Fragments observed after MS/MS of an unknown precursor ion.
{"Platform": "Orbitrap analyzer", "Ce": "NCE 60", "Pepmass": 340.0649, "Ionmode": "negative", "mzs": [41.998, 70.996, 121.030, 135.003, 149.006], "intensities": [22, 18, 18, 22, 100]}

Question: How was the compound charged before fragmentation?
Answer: [M-H]-
Question: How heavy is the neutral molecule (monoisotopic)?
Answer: 341.0722
Question: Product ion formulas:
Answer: 149.006 C8H5OS-; 121.030 C7H5O2-; 41.998 CNO-
Question: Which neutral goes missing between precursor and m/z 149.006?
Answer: C10H9NO3
Question: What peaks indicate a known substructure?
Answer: 41.998 = cyanate
Question: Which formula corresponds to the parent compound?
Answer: C18H15NO4S
Question: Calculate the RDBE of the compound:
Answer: 12
Question: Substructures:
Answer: ester; amide; methoxy; benzene ring; furan; thiophene
Question: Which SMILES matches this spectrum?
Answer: O=C(OC)c1ccc(C(=O)NCc2cc(-c3ccoc3)cs2)cc1
